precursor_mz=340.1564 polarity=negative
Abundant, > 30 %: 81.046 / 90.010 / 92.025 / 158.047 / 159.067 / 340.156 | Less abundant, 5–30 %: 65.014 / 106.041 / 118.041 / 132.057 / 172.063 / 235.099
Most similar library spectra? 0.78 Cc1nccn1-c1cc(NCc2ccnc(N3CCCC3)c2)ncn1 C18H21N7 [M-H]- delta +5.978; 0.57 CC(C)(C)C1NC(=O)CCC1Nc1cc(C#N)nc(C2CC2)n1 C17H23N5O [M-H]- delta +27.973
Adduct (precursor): [M-H]-
Best-fit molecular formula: C21H19N5
Candidate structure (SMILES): c1(C)nccn1-c1cc(NC(c2ccccc2)c2ccccc2)ncn1
Which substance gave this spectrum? N-(diphenylmethyl)-6-(2-methyl-1H-imidazol-1-yl)pyrimidin-4-amine
Which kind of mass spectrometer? Orbitrap ID-X, MSn scans merged into one pseudo-MS2
Which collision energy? merged NCE 20/40/45/60
